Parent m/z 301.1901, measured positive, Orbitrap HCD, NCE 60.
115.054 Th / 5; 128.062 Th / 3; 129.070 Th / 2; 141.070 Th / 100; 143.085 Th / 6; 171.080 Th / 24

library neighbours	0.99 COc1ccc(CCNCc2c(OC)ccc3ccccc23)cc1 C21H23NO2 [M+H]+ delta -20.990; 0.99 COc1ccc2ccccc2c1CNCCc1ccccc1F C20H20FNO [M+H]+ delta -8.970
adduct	[M+H]+
formula	C18H24N2O2
fragments	171.080 C12H11O+, 143.085 C11H11+, 141.070 C11H9+
smiles	COc1ccc2ccccc2c1CNCCN1CCOCC1
